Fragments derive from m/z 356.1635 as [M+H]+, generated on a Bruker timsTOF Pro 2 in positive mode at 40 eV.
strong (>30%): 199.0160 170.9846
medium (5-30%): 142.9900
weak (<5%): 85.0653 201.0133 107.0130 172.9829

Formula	C18H26ClNO4
Name	3-chloro-5-ethoxy-N-methyl-4-propoxy-N-[(1s,3s)-3-methoxycyclobutyl]benzamide
Smiles	CCCOc1c(Cl)cc(C(=O)N(C)C2CC(OC)C2)cc1OCC
